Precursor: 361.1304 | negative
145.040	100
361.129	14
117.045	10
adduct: [M-H]-
candidate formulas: C20H18N4O3 (-0.6 ppm), C9H21ClF2N8O3 (-4.5 ppm), C16H14N10O (+6.8 ppm), C15H24FN2O5P (-8.3 ppm); 95 CHNOPSFCl formulas within 10 ppm
formula: C20H18N4O3
fragments: 145.040 C8H5N2O-, 117.045 C7H5N2-
smiles: O=C(Nc1cccc(N2CCCCC2=O)c1)c1n[nH]c2ccccc2c1=O
instrument: Bruker timsTOF Pro 2
collision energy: 40 eV
ccs: 208.1
